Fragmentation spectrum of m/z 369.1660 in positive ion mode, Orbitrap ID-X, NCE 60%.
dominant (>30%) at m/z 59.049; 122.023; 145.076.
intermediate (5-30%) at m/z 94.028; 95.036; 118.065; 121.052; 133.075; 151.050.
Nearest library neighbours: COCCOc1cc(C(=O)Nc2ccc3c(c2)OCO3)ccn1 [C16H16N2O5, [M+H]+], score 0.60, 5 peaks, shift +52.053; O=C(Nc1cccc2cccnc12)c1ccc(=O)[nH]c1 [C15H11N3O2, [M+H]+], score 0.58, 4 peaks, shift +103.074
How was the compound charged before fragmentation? [M+H]+
Formulas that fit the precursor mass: C23H22F2O2 (-0.2 ppm), C13H20F4N6O2 (+0.9 ppm), C18H20N6O3 (-2.6 ppm), C11H25N6O6P (+3.8 ppm); 40 CHNOPSFCl formulas within 5 ppm
Neutral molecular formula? C18H20N6O3
What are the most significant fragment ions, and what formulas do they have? 151.050 C7H7N2O2+, 133.075 C8H9N2+, 122.023 C6H4NO2+, 95.036 C5H5NO+, 94.028 C5H4NO+, 59.049 C3H7O+
What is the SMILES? COCCOc1cc(C(=O)NCc2nnnn2-c2ccc(C)cc2)ccn1
